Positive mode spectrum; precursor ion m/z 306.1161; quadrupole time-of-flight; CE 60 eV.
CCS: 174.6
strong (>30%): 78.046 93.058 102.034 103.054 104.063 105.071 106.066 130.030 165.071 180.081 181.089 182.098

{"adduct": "[M+H]+", "formula": "C16H19NO3S", "precursor_ion": "C16H20NO3S+", "name": "2-(4-{[(2-methylphenyl)methyl]amino}benzenesulfonyl)ethan-1-ol", "smiles": "Cc1ccccc1CNc1ccc(S(=O)(=O)CCO)cc1"}
